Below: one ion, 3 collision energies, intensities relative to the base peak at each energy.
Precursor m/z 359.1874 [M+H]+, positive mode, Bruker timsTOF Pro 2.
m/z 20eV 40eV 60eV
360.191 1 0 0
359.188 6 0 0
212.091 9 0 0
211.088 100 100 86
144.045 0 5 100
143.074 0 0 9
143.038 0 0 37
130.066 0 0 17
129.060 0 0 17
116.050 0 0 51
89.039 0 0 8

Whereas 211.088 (C13H11N2O+) is the most intense fragment under gentle conditions, 144.045 (C9H6NO+) prevails under harsh ones.
formula: C22H22N4O
smiles: C(=O)(c1cn(CCCC#N)c2ccccc12)N(Cc1ccccn1)C1CC1
